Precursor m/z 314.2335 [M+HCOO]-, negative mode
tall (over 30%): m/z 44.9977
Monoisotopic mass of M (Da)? 269.2355. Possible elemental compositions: C16H31NO2 (-0.7 ppm). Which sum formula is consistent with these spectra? C16H31NO2. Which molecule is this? 4-butyl-N-(2-hydroxy-2-methylbutyl)cyclohexane-1-carboxamide. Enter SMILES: CCCCC1CCC(C(=O)NCC(C)(O)CC)CC1. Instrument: Orbitrap ID-X. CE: stepped or merged NCE 15/20/60.
